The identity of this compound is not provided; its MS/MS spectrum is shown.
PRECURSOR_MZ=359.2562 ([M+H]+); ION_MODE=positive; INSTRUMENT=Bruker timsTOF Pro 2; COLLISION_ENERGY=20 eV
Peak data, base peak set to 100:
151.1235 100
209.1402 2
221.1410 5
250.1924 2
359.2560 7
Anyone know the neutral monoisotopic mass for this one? 358.2481. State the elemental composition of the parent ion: C19H31N6O+. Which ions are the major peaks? 221.1410 C11H17N4O+; 151.1235 C9H15N2+. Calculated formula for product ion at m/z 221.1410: C11H17N4O+. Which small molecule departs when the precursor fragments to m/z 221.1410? C8H14N2. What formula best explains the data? C19H30N6O. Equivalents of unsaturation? 8. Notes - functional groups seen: methoxy; tertiary amine; pyrrolidine; pyrazole. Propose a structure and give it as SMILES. CCc1nn(C)c(CC)c1CN1CC(OC)CC1c1nnc2n1CCC2.
